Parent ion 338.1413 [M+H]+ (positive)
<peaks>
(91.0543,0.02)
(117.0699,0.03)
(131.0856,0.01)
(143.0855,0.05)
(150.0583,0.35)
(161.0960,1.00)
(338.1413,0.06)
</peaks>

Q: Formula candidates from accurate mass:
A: C10H18ClF2N9 (-0.5 ppm), C20H20ClN3 (-1.6 ppm), C17H23NO4S (-2.2 ppm), C9H22ClF2N5O4 (+3.5 ppm), C10H23N7O2S2 (-4.3 ppm); 25 CHNOPSFCl formulas within 5 ppm
Q: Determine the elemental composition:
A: C17H23NO4S
Q: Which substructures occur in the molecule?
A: amide, sulfone, benzene ring, pyrrolidine
Q: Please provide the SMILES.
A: CS(=O)(=O)C1CCN(C(=O)C2(c3ccccc3)CCOCC2)C1
Q: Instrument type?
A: Orbitrap ID-X
Q: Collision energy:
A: NCE 20
